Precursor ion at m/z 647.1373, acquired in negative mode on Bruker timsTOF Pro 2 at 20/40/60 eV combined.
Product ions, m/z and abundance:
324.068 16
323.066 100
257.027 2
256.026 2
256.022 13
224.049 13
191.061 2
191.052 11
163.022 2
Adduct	[2M-H]-
Precursor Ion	C26H31N8O4S4-
Fragments	256.022 C9H10N3O2S2-, 224.049 C9H10N3O2S-
Formula	C13H16N4O2S2
Smiles	CCn1c(SCCCC#N)nc2cc(S(N)(=O)=O)ccc21
Name	2-[(3-cyanopropyl)sulfanyl]-1-ethyl-1H-1,3-benzodiazole-5-sulfonamide
